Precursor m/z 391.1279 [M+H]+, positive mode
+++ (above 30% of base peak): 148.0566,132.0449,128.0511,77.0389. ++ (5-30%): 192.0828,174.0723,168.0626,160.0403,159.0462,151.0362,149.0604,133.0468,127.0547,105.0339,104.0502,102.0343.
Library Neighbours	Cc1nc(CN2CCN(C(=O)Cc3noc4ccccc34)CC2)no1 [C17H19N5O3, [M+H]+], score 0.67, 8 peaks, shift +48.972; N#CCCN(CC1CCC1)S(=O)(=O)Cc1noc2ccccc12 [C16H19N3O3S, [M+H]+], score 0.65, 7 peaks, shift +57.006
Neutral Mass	390.1191
Formula	C20H17F3N2O3
Precursor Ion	C20H18F3N2O3+
Rdbe	12
Smiles	FC(F)(F)c1ccccc1C1CN(C(=O)Cc2noc3ccccc23)CCO1
Instrument	Bruker timsTOF Pro 2
Collision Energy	60 eV
